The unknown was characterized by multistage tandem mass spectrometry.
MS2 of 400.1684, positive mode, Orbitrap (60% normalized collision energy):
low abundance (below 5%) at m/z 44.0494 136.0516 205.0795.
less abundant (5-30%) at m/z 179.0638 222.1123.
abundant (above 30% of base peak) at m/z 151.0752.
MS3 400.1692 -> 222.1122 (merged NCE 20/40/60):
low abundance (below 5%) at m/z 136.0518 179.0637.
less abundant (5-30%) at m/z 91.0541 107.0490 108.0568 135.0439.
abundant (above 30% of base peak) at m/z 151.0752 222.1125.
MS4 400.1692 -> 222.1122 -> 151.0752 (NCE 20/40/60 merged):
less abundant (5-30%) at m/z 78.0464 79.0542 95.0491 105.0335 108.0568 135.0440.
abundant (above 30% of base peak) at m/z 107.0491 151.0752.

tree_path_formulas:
C21H26N3O3S+ -(C9H10N2S)-> C12H16NO3+ -(C3H5NO)-> C9H11O2+
- Precursor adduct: [M+H]+
- Formula: C21H25N3O3S
- What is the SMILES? COc1ccc(CC(=O)NCCn2nc(C)c(-c3ccsc3)c2C)cc1OC
